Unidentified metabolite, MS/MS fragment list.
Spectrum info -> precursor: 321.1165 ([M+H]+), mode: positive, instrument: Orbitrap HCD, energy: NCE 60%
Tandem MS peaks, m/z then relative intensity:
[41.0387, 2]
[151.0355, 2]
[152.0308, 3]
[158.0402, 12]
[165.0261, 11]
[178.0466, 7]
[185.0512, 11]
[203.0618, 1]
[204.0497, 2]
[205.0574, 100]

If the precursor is [M+H]+, then M = 321.1165 - 1.0073 = 320.1092 Da.
Within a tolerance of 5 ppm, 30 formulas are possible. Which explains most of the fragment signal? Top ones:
C10H20N6O2S2 +1.0 ppm, 89%
C9H22ClFN4O3S +2.2 ppm, 87%
C15H14F2N4O2 +2.3 ppm, 100%
C8H22FN4O4PS +2.8 ppm, 87%
Annotation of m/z 203.0618 as C11H8FN2O+ requires C15H14F2N4O2; C10H20N6O2S2 cannot supply it.
Consensus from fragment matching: C15H14F2N4O2 (+2.3 ppm error, RDBE 10).
Candidate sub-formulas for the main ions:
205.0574 C11H7F2N2+, loss of C4H8N2O2
185.0512 C11H6FN2+, loss of C4H9FN2O2
178.0466 C10H6F2N+, loss of C5H9N3O2
165.0261 C8H3F2N2+, loss of C7H12N2O2
Proposed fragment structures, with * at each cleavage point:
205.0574 *C1CC(*)N(c2c(F)cc(C#N)cc2F)C1
165.0261 *CN(*)c1c(F)cc(C#N)cc1F
Everything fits COC1CC(c2nnc(C)o2)N(c2c(F)cc(C#N)cc2F)C1, a C15H14F2N4O2 molecule.
